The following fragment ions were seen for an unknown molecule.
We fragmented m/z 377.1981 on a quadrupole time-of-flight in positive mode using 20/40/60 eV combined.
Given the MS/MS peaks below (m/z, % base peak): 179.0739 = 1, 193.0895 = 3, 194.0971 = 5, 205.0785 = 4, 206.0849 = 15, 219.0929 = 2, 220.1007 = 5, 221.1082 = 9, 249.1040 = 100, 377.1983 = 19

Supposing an [M+H]+ ion, M works out to 377.1981 - 1.0073 = 376.1908 Da.
We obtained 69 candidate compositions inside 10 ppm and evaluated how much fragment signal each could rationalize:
C15H24N10S +0.6 ppm, 96%
C22H24N4O2 +2.4 ppm, 98%
C14H28N6O4S +4.1 ppm, 99%
Explained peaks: C22H24N4O2 ties C14H28N6O4S. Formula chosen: C22H24N4O2 (+2.4 ppm, RDBE 13).
My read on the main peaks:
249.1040 C16H13N2O+, loss of C6H12N2O
221.1082 C15H13N2+, loss of C7H12N2O2
220.1007 C15H12N2+, loss of C7H13N2O2
206.0849 C14H10N2+, loss of C8H15N2O2
205.0785 C14H9N2+, loss of C8H16N2O2
Q: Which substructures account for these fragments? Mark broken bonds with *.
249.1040 *C(=O)c1ccc2c(c1)ncn2-c1cc(C)ccc1C
221.1082 *c1ccc2c(c1)ncn2-c1cc(C)ccc1C
220.1007 *c1ccc2c(c1)ncn2-c1cc(C)ccc1C
The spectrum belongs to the C22H24N4O2 compound Cc1ccc(C)c(-n2cnc3cc(C(=O)N4CCNC(=O)CC4C)ccc32)c1.
